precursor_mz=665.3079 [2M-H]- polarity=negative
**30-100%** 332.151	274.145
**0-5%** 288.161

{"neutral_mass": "333.1576", "formula": "C18H23NO5", "smiles": "CC1N(C(=O)c2cccc(OCC(=O)O)c2)CCC12CCOCC2", "instrument": "Bruker timsTOF Pro 2", "collision_energy": "40 eV", "ccs": "243.6"}
